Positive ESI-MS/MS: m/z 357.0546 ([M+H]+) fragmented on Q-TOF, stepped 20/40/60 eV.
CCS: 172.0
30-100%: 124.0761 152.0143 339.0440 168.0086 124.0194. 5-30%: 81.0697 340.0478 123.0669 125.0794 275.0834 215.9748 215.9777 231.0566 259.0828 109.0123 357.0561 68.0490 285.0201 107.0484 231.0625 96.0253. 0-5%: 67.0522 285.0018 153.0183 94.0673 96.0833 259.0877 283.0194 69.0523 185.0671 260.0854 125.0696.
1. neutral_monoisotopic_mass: 356.0478
2. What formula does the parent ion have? C14H14FN2O6S+
3. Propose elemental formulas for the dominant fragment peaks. 339.0440 C14H12FN2O5S+; 152.0143 C7H3FNO2+; 124.0761 C7H10NO+; 124.0194 C6H3FNO+; 81.0697 C6H9+
4. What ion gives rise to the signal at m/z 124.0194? C6H3FNO+
5. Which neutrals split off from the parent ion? H2O (water) to 339.0440
6. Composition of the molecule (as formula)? C14H13FN2O6S
7. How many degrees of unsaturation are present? 9
8. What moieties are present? carboxylic acid; sulfonamide; benzene ring; pyrrolidine; aryl fluoride
9. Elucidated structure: O=C(O)C1CC2CCC1N2S(=O)(=O)c1cc2oc(=O)[nH]c2cc1F
